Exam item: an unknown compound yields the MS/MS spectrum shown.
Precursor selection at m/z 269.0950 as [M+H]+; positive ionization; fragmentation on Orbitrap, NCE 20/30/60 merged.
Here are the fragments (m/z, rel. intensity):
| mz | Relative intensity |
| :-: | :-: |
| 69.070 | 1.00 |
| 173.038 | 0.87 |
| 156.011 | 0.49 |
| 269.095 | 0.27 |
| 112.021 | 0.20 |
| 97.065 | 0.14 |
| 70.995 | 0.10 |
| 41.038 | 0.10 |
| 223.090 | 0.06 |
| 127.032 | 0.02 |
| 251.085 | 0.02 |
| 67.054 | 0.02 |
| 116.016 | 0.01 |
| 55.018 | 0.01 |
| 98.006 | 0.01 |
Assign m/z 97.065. C6H9O+. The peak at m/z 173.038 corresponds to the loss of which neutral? C6H8O. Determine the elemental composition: C12H16N2O3S. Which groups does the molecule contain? carboxylic acid, amide, thiazole. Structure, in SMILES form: O=C(O)Cc1csc(CNC(=O)C2CCCC2)n1.
